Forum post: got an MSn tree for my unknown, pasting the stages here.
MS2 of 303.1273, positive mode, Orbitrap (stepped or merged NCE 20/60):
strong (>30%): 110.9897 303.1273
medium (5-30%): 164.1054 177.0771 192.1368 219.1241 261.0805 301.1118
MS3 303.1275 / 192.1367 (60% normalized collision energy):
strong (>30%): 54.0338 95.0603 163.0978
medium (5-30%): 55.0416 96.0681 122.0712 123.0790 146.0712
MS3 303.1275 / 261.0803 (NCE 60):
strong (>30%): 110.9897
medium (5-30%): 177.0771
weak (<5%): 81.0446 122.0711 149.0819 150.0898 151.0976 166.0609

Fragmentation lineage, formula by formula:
C15H19N4OS+, minus C5H3OS gives C10H16N4+
C15H19N4OS+, minus C3H6 gives C12H13N4OS+
ADDUCT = [M+H]+
FORMULA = C15H18N4OS
SMILES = Cc1nc(N2CCCC2)nc(C)c1NC(=O)c1cccs1
